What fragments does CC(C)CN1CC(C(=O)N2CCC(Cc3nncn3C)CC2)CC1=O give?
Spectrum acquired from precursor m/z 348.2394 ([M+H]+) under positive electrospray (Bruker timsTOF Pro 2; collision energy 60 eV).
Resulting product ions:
<peak mz="263.151" i="78"/> (C13H19N4O2+)
<peak mz="235.156" i="99"/> (C12H19N4O+)
<peak mz="181.145" i="260"/> (C9H17N4+)
<peak mz="164.119" i="1000"/> (C9H14N3+)
<peak mz="162.103" i="43"/> (C9H12N3+)
<peak mz="150.103" i="40"/> (C8H12N3+)
<peak mz="149.095" i="54"/> (C10H13O+)
<peak mz="136.088" i="462"/> (C7H10N3+)
<peak mz="134.072" i="57"/> (C7H8N3+)
<peak mz="110.072" i="379"/> (C5H8N3+)
<peak mz="98.072" i="94"/> (C4H8N3+)
<peak mz="97.064" i="192"/> (C6H9O+)
<peak mz="86.097" i="70"/> (C5H12N+)
<peak mz="84.045" i="54"/> (C4H6NO+)
Collision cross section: 181.1
